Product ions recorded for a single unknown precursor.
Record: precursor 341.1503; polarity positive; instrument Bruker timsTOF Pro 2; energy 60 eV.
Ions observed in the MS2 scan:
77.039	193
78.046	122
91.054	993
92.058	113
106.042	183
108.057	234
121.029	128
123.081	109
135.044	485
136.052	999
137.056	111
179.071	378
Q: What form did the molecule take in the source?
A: [M+H]+
Q: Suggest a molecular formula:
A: C19H20N2O4
Q: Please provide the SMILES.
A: COc1ccc(C(=O)Nc2ccc3c(c2)CCNC3=O)c(C)c1OC
